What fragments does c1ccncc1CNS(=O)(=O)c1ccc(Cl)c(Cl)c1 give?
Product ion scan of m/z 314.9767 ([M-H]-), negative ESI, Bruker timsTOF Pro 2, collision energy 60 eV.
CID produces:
63.962	39
77.965	31
78.034	100
144.964	32
208.920	21
Collision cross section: 176.5
